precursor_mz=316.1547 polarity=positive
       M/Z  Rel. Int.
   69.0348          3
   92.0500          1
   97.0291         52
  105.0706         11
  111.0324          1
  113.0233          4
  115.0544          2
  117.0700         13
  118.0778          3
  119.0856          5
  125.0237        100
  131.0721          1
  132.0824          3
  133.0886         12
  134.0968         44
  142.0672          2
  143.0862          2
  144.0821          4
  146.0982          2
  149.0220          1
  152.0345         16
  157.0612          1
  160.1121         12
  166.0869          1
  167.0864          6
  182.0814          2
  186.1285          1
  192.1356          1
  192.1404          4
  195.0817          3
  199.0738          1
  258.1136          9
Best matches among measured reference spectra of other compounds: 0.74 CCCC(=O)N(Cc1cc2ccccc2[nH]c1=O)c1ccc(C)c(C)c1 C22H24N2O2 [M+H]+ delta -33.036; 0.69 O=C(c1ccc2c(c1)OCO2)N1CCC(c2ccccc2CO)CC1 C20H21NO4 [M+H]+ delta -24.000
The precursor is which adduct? [M+H]+
What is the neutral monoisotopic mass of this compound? 315.1471
From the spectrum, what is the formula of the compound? C18H21NO4
Which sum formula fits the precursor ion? C18H22NO4+
Functional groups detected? tertiary amine; benzene ring; morpholine
Output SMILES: c1ccc(C2CN(Cc3cc(=O)c(O)co3)C(C)CO2)c(C)c1
Instrument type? Bruker timsTOF Pro 2
Collision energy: 40 eV
CCS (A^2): 178.3
